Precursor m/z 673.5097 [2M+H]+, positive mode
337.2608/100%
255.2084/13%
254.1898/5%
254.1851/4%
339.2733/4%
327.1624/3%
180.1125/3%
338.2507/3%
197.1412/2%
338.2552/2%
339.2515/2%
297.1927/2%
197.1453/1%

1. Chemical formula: C18H32N4O2
2. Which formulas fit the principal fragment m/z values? 337.2608 C18H33N4O2+; 255.2084 C14H27N2O2+; 180.1125 C9H14N3O+
3. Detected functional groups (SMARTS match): alcohol, urea, imidazole
4. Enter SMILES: Cc1nccn1CC(C)CNC(=O)NC(C)(CO)C1CCCCC1
5. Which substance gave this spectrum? 1-(2-cyclohexyl-1-hydroxypropan-2-yl)-3-[2-methyl-3-(2-methyl-1H-imidazol-1-yl)propyl]urea
6. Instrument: Bruker timsTOF Pro 2
7. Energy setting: 40 eV
8. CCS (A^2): 261.9
